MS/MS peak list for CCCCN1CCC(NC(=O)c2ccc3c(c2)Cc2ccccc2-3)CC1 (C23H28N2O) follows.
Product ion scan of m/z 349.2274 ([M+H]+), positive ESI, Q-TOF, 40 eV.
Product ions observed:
strong (>30%): 193.0654
medium (5-30%): 165.0704 140.1439
weak (<5%): 98.0969
